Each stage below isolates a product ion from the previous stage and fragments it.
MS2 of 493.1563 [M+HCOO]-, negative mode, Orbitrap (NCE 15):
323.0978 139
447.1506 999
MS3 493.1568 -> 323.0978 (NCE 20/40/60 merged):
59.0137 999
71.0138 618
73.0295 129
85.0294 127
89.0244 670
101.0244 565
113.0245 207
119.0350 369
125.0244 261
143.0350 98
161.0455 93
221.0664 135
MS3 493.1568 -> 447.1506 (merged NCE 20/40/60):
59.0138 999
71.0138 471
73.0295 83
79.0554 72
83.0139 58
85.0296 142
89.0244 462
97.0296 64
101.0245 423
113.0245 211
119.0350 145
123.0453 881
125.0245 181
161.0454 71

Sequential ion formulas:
C20H29O14- -(C8H10O4)-> C12H19O10-
C20H29O14- -(CH2O2)-> C19H27O12-
formula: C19H28O12
smiles: Cc1cc(O)cc(OC2OC(COC3OC(CO)C(O)C(O)C3O)C(O)C(O)C2O)c1
name: Orcinol gentiobioside
main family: Hypoxidaceae
